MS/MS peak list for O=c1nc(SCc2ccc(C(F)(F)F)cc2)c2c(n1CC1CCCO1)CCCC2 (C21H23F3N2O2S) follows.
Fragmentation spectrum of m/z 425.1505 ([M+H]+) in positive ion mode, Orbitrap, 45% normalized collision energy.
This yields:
[425.151,17] C21H24F3N2O2S+,[405.145,4] C21H23F2N2O2S+,[341.093,21] C16H16F3N2OS+
[321.087,22] C16H15F2N2OS+,[266.109,4] C13H18N2O2S+,[196.067,4] C9H12N2OS+
[183.059,2] C8H11N2OS+,[182.051,5] C8H10N2OS+,[181.043,5] C8H9N2OS+
[159.042,100] C8H6F3+,[85.065,20] C5H9O+,[84.057,3] C5H8O+
[71.049,2] C4H7O+,[67.054,7] C5H7+,[57.070,3] C4H9+
[43.018,12] C2H3O+
